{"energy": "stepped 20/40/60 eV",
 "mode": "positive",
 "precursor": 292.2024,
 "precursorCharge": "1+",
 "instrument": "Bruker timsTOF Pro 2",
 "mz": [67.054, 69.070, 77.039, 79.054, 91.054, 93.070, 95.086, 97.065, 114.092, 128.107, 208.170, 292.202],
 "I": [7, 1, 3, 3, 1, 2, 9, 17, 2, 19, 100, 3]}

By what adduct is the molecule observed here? [M+H]+. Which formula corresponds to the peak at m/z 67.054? C5H7+. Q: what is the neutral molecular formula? C16H25N3O2. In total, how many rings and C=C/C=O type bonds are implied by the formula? 6. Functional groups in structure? secondary amine. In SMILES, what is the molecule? Cc1noc(C(NCC2CC=CCC2)C2CCOCC2)n1.
